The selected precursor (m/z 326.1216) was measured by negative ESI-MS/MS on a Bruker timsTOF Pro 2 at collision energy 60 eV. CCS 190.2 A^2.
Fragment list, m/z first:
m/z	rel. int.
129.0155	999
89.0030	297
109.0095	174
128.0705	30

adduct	[M-H]-
formula	C16H19F2NO4
precursor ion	C16H18F2NO4-
fragments	129.0155 C6H3F2O-, 128.0705 C6H10NO2-, 109.0095 C6H2FO-, 89.0030 C6HO-
smiles	O=C(O)C1CCN(C(=O)CCCOc2ccc(F)cc2F)CC1
